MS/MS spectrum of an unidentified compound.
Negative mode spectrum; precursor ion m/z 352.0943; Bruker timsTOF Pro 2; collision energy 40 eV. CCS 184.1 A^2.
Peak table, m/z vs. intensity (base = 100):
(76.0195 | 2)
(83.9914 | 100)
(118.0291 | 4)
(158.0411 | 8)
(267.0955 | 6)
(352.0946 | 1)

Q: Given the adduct [M-H]-, what is the neutral mass? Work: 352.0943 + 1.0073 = 353.1016 Da.
10 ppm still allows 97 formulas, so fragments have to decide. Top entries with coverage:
C9H17F2N9S2 -0.2 ppm, 100%
C11H15N9O3S -0.8 ppm, 100%
C16H17F2N3O2S +1.8 ppm, 100%
Tie-break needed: C16H17F2N3O2S = C9H17F2N9S2 on fragment coverage. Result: C16H17F2N3O2S (+1.8 ppm, RDBE 9).
Which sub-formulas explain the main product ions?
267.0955 C13H13F2N2O2-, loss of C3H3NS
118.0291 C7H4NO-, loss of C9H12F2N2OS
83.9914 C3H2NS-, loss of C13H14F2N2O2
Structural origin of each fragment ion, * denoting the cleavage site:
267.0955 *C1(NC(=O)c2ccc(OCC(F)F)nc2)CCCC1
83.9914 *c1nccs1
Identified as O=C(NC1(c2nccs2)CCCC1)c1ccc(OCC(F)F)nc1 (molecular formula C16H17F2N3O2S).
